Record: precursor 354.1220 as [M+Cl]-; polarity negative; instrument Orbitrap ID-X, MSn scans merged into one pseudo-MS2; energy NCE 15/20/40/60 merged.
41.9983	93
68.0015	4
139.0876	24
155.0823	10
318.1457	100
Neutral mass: 319.1532
Give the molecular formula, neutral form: C16H21N3O4
Which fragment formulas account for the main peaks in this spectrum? 318.1457 C16H20N3O4-, 68.0015 C2N2O-, 41.9983 CNO-
Write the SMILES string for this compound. CCC(CC)C(=O)Nc1nonc1-c1ccc(OC)c(OC)c1
